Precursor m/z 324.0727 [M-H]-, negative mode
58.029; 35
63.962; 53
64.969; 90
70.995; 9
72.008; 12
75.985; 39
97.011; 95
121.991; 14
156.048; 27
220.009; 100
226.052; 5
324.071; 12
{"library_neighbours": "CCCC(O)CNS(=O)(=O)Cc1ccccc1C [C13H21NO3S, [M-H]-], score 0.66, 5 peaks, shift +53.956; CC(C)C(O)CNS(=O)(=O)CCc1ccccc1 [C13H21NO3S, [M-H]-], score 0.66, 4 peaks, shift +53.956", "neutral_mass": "325.0806", "formula": "C15H19NO3S2", "smiles": "Cc1ccsc1C(O)CNS(=O)(=O)CCc1ccccc1", "instrument": "Orbitrap ID-X", "collision_energy": "NCE 15/20/60 merged"}
